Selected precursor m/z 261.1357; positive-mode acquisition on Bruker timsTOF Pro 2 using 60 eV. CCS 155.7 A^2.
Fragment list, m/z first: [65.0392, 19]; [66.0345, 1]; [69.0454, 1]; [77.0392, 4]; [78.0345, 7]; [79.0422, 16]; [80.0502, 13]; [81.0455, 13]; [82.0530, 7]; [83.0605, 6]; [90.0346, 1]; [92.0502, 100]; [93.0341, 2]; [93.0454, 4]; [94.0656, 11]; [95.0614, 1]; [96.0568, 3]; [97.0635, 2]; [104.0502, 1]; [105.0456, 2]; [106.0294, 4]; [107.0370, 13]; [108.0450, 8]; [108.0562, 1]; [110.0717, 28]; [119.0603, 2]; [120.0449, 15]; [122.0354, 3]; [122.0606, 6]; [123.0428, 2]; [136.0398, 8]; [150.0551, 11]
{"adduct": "[M+H]+", "formula": "C13H16N4O2", "smiles": "COc1nc(C)ccc1C(=O)N(C)c1ccn(C)n1"}
